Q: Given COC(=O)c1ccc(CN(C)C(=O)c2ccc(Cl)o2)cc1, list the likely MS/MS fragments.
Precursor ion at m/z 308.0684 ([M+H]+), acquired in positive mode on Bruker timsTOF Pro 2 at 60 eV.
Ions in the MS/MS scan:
# dominant [>30%]
121.0653 [C8H9O+]
# intermediate [5-30%]
77.0392 [C6H5+], 78.0468 [C6H6+], 89.0393 [C7H5+], 90.0468 [C7H6+], 91.0549 [C7H7+], 118.0417
# minor [<5%]
106.0416, 128.9749 [C5H2ClO2+], 149.0601 [C9H9O2+]
